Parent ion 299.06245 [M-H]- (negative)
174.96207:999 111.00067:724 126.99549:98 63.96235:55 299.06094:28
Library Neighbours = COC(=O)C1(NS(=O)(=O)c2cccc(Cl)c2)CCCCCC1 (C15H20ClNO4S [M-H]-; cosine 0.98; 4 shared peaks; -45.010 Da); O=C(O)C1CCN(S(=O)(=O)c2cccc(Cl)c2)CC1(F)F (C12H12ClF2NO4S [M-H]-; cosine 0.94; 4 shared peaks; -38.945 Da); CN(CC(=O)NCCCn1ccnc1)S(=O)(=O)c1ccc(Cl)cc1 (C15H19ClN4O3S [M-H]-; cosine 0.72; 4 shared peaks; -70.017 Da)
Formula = C13H17ClN2O2S
Precursor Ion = C13H16ClN2O2S-
Fragments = 174.96207 C6H4ClO2S-; 111.00067 C6H4Cl-; 63.96235 O2S-
Smiles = O=S(=O)(NN=C1CCCCCC1)c1ccc(Cl)cc1
Name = 4-chloro-N'-cycloheptylidenebenzenesulfonohydrazide
Instrument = Orbitrap ID-X, MSn scans merged into one pseudo-MS2
Collision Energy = merged NCE 15/20/40/60
